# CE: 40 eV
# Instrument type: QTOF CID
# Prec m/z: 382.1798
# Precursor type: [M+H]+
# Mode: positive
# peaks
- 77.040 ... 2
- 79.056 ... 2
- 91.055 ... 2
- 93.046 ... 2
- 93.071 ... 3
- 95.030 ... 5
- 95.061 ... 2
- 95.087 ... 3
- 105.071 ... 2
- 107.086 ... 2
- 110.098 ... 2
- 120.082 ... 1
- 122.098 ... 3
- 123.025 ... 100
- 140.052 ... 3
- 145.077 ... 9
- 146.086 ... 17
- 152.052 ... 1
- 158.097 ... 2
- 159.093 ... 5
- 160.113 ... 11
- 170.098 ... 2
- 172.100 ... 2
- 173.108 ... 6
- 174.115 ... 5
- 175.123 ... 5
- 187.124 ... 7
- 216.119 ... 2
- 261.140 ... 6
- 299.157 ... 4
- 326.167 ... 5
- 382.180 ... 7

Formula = C19H20FN7O
Smiles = O=C(NCC12CCCC1CN(c1ccc3nnnn3n1)C2)c1ccccc1F
